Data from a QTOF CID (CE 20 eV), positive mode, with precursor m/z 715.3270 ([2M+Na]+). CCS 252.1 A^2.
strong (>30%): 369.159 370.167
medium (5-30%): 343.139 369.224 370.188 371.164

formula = C19H23FN2O3
